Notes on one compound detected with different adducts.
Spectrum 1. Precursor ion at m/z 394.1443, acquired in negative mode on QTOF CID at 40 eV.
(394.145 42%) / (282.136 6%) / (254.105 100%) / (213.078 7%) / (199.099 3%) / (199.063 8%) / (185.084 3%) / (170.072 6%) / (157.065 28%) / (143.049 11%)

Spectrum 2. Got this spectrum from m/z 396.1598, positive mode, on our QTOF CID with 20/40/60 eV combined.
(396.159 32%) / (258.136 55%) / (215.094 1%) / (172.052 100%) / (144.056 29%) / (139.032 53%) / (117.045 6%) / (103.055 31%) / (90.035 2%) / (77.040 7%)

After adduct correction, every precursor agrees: 395.1516 from 394.1443 as [M-H]-, 395.1525 from 396.1598 as [M+H]+.
{"formula": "C21H22ClN5O", "fragments": "from the [M-H]- precursor, 254.105 C13H12N5O-; 213.078 C11H9N4O-; 199.063 C10H7N4O-; 157.065 C11H9O-; 143.049 C10H7O-", "smiles": "CC(c1ccccc1Cl)N1CCN(C(=O)c2ccc(-c3ncn[nH]3)cc2)CC1", "name": "1-[1-(2-chlorophenyl)ethyl]-4-[4-(1H-1,2,4-triazol-5-yl)benzoyl]piperazine"}
